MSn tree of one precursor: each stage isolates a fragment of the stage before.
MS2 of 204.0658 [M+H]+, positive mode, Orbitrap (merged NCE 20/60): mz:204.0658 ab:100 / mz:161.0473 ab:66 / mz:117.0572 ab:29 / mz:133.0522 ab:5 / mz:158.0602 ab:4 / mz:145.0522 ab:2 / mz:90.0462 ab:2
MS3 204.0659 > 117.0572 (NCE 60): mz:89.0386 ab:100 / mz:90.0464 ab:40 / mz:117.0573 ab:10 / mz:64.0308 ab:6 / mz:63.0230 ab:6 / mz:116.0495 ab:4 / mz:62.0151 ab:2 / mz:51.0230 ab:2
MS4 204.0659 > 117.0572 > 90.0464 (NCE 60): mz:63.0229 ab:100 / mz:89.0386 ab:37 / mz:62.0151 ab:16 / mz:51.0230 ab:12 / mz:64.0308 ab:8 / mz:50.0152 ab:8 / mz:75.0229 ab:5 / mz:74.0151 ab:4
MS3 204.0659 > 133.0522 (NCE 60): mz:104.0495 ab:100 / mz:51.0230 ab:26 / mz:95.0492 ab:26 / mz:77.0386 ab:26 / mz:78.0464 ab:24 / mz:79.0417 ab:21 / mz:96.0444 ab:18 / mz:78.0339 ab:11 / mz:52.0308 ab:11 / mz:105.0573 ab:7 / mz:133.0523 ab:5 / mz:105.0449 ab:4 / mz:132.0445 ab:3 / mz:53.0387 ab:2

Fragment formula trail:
C11H10NO3+ -(C3H3O3)-> C8H7N+ -(CHN)-> C7H6+
Formula: C11H9NO3
Class: Quinoline carboxylic acids
Smiles: COc1ccc2nccc(C(=O)O)c2c1
Name: Quininic acid
Reported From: Abutilon theophrasti
